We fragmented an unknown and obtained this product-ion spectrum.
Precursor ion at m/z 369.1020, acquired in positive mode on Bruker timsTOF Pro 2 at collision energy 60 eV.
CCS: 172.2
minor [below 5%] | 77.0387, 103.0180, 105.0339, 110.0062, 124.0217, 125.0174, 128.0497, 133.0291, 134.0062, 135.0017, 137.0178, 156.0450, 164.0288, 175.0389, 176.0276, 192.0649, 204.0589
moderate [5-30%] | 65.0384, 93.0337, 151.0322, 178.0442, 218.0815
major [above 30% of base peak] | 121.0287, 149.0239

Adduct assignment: [M+H]+. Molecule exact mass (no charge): 368.0943. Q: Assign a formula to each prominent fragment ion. 218.0815 C12H12NO3+, 178.0442 C8H8N3S+, 149.0239 C8H5O3+, 121.0287 C7H5O2+, 93.0337 C6H5O+. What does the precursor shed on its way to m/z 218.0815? C6H5N3S. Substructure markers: 105.0339 = benzoyl, 77.0387 = phenyl. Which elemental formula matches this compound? C18H16N4O3S. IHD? 13. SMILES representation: n1cnc2sccc2c1N1CCN(C(=O)c2cccc(C(=O)O)c2)CC1.
